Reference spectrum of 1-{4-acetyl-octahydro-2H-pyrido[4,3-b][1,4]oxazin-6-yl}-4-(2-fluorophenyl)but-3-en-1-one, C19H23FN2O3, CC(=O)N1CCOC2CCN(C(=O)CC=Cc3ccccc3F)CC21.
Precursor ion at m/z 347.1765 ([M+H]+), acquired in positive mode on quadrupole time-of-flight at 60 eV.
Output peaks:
#m/z,Rel. Int.,Annotation
70.065,0.08,C4H8N+
74.061,0.05,C3H8NO+
80.051,0.07,
82.066,0.34,C5H8N+
84.081,0.19,C5H10N+
86.061,0.16,C4H8NO+
100.076,0.10,C5H10NO+
109.045,0.50,C7H6F+
112.076,0.07,C6H10NO+
114.092,0.31,C6H12NO+
115.055,1.00,C9H7+
126.092,0.05,C7H12NO+
133.045,0.48,C9H6F+
135.061,0.81,C9H8F+
143.119,0.19,C7H15N2O+
145.045,0.27,C10H6F+
